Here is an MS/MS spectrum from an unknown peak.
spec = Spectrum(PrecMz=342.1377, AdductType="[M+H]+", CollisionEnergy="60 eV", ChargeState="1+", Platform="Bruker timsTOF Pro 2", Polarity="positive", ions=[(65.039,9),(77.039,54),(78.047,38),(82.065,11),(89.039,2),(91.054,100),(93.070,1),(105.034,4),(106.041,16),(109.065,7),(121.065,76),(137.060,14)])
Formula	C16H23NO5S
Smiles	CCOC(=O)C1CCN(S(=O)(=O)c2ccc(C)cc2OC)CC1
Name	ethyl 1-(2-methoxy-4-methylbenzenesulfonyl)piperidine-4-carboxylate
